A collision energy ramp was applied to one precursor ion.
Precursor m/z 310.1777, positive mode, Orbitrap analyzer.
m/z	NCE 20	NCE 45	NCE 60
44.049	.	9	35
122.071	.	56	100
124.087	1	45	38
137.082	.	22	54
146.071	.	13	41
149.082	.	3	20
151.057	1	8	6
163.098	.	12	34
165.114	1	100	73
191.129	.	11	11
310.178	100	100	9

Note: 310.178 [C16H20N7+] is the top peak at low CE, replaced by 122.071 [C6H8N3+] once the energy is high.
Question: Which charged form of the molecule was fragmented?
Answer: [M+H]+
Question: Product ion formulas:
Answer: 191.129 C10H15N4+; 165.114 C8H13N4+; 163.098 C8H11N4+; 149.082 C7H9N4+; 146.071 C8H8N3+; 137.082 C6H9N4+; 124.087 C6H10N3+; 122.071 C6H8N3+
Question: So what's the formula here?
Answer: C16H19N7
Question: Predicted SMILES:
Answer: CN(C)c1ccc(N2CCN(c3cnccc3C#N)CC2)nn1
Question: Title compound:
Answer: 3-{4-[6-(dimethylamino)pyridazin-3-yl]piperazin-1-yl}pyridine-4-carbonitrile
